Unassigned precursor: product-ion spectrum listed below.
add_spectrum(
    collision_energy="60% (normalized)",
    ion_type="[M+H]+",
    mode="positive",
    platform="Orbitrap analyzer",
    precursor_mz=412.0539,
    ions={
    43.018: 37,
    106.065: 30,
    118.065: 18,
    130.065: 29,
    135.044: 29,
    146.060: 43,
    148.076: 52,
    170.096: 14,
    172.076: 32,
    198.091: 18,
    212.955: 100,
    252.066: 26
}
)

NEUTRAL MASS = 411.0470
FRAGMENTS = 212.955 C8H6BrO2+, 172.076 C11H10NO+, 148.076 C9H10NO+, 146.060 C9H8NO+, 43.018 C2H3O+
FORMULA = C21H18BrNO3
CLASS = Quinolines and derivatives / Hydroquinolines
GROUPS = ketone, aniline nitrogen, benzene ring, aryl bromide
SMILES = CC(=O)c1ccc2c(c1)C1C=CCC1C(c1cc3c(cc1Br)OCO3)N2
NAME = GPR30 Agonist, G-1
